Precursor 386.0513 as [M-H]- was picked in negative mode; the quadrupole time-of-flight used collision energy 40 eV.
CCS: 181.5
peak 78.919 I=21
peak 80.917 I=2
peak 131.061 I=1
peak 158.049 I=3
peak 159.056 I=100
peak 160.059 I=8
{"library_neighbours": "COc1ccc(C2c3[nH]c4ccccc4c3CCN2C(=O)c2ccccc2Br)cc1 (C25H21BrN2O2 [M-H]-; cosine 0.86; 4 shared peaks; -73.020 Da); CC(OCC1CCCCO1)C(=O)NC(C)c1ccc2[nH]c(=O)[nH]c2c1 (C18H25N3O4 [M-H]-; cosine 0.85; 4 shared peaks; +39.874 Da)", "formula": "C18H18BrN3O2", "fragments": "159.056 C9H7N2O-, 158.049 C9H6N2O-, 78.919 Br-", "diagnostic_ions": "78.919 = bromide", "rdbe": "11", "name": "3-(2-bromophenyl)-N-[1-(2-oxo-2,3-dihydro-1H-1,3-benzodiazol-5-yl)ethyl]propanamide", "smiles": "CC(NC(=O)CCc1ccccc1Br)c1ccc2[nH]c(=O)[nH]c2c1"}
